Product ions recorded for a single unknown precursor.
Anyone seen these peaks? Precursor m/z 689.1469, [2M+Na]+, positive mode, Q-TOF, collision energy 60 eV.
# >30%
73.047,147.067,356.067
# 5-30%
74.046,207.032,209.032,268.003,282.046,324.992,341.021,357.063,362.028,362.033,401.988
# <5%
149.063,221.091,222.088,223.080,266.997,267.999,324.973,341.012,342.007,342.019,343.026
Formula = C15H15N3O4S
Smiles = C1CN(C(=O)Cc2nc(-c3ccc([N+](=O)[O-])cc3)cs2)CCO1
